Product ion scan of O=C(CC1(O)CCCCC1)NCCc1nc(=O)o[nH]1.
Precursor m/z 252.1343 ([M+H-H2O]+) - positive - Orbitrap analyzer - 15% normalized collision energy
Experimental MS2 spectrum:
79.0538 28
81.0695 136
86.0708 361
95.0851 999
123.0800 309
130.0607 738
252.1343 418
